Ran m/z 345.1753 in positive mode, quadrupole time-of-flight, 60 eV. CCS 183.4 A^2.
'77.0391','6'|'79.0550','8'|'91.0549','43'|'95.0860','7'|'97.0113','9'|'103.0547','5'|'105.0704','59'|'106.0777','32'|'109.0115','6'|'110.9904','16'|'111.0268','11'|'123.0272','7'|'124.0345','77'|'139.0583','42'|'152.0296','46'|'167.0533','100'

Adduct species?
[M+H]+
Which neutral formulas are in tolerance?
C18H30ClO2P (+2.4 ppm), C23H21FN2 (-2.5 ppm), C18H24N4OS (+2.7 ppm), C14H24N4O6 (-4.5 ppm); 50 CHNOPSFCl formulas within 10 ppm
Assigned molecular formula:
C18H24N4OS
Please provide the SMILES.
CC(C)(C)c1ccc(C(=O)N2CCC(Nc3cccnn3)CC2)s1
